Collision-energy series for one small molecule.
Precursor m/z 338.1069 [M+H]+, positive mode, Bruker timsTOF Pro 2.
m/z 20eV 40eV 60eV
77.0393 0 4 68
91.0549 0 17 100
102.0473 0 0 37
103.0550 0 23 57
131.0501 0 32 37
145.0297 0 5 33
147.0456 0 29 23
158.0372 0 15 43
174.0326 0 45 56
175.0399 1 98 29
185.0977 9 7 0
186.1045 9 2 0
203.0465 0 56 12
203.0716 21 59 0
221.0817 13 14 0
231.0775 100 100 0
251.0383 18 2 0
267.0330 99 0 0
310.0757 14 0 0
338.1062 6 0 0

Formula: C16H19NO5S
Smiles: CCOC(=O)c1oc2ccc(S(=O)(=O)NC3(C)CC3)cc2c1C
